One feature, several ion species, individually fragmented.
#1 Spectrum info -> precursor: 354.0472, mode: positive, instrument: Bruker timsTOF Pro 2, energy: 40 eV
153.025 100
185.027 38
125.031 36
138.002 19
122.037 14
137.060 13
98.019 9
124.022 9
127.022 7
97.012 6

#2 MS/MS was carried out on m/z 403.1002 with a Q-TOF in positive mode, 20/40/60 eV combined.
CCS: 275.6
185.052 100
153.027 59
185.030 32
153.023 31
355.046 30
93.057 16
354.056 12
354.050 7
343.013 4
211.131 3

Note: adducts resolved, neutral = 385.0661 from 354.0472 as [M+H-CH3OH]+; 385.0664 from 403.1002 as [M+NH4]+.
formula	C16H19NO6S2
fragments	from the [M+H-CH3OH]+ precursor, 185.027 C8H9O3S+; 153.025 C7H7NOS+; 138.002 C6H4NOS+; 125.031 C6H7NS+; 122.037 C7H6O2+
smiles	COC(=O)c1c(NS(=O)(=O)c2cc(OC)cc(OC)c2)sc(C)c1C
